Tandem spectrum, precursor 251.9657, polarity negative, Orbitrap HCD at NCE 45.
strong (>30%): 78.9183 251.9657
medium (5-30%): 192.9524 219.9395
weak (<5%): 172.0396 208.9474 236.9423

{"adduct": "[M-H]-", "formula": "C10H8BrNO2", "diagnostic_ions": "78.9183 = bromide", "smiles": "c1c(Br)ccc2[nH]cc(C(=O)OC)c12"}
